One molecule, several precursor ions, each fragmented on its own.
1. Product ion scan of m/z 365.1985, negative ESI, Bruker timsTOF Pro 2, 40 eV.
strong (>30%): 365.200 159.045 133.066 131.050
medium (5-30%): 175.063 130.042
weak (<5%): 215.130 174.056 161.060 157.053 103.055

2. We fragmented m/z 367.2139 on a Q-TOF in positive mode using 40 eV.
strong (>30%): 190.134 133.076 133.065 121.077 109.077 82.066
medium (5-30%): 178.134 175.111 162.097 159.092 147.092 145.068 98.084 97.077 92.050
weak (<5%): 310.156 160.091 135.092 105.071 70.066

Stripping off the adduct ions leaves 366.2058 from 365.1985 as [M-H]-; 366.2066 from 367.2139 as [M+H]+.
Q: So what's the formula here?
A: C21H26N4O2
Q: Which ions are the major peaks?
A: from the [M-H]- precursor, 159.045 C10H7O2-; 133.066 C9H9O-; 131.050 C9H7O-; 130.042 C7H4N3-
Q: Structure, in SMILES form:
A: CN1CCN(c2ncccc2CNC(=O)C2CCc3cccc(O)c32)CC1
